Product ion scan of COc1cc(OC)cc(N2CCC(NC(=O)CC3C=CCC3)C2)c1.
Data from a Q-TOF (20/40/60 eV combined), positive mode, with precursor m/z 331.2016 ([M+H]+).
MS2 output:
ms2 = [
    (331.203, 100),
    (206.118, 65),
    (223.145, 26),
    (148.076, 19),
    (67.055, 13),
    (191.094, 10),
    (163.100, 8),
    (166.087, 7),
    (178.087, 5),
    (204.102, 4),
    (190.087, 4),
    (176.071, 4),
    (122.037, 3),
    (137.060, 2),
    (177.078, 2),
    (147.068, 2)
]
